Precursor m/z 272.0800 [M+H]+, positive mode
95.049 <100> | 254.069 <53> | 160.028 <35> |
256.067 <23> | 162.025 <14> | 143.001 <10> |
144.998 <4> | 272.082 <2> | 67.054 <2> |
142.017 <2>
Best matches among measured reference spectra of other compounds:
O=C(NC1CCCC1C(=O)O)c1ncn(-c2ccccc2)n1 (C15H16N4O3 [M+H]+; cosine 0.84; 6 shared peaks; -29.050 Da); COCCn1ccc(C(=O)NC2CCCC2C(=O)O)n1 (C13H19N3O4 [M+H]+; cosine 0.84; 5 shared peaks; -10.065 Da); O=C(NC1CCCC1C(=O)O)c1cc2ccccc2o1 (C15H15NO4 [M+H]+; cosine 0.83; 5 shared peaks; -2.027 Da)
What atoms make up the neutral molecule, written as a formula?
C11H14ClN3O3
Total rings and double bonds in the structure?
6
SMILES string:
OC(=O)C1CCCC1NC(=O)c1nn(C)cc1Cl
Instrument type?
Bruker timsTOF Pro 2
CE:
20 eV
CCS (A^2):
154.9
